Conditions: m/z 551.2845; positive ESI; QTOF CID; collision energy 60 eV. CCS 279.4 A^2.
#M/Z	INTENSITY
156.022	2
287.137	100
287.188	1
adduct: [2M+Na]+
neutral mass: 264.1474
formula: C14H20N2O3
fragments: 287.137 C14H20N2NaO3+
rdbe: 6
